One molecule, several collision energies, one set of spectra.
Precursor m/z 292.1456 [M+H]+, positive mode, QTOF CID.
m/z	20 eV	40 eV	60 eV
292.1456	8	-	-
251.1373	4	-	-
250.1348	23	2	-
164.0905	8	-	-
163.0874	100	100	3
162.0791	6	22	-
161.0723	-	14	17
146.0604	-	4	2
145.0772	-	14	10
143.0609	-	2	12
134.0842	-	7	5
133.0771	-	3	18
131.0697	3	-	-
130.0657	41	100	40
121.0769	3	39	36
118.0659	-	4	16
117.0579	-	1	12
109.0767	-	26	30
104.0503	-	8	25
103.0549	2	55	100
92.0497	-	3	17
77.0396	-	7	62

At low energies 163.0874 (C9H11N2O+) dominates the spectrum; 103.0549 (C8H7+) does so at high energies.
formula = C18H17N3O
smiles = CC(Nc1ccc2c(c1)NC(=O)CC2)c1cccc(C#N)c1
